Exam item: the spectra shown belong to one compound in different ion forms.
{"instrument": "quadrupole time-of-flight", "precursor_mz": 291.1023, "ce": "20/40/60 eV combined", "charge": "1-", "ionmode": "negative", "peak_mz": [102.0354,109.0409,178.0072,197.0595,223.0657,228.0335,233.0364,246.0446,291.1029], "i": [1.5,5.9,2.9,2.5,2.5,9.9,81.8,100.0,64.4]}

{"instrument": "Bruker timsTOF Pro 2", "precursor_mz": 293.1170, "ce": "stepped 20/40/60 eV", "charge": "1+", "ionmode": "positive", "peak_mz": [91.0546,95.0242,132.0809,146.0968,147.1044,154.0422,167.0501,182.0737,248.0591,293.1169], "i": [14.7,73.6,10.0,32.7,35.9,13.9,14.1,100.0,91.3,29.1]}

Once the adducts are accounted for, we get 292.1096 from 291.1023 as [M-H]-; 292.1097 from 293.1170 as [M+H]+.
1. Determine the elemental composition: C14H17ClN4O
2. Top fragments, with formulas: from the [M-H]- precursor, 246.0446 C12H9ClN3O-; 233.0364 C11H8ClN3O-; 228.0335 C12H7ClN3-; 109.0409 C5H5N2O-
3. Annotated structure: CN(C)CC(NC(=O)c1cc[nH]n1)c1ccc(Cl)cc1
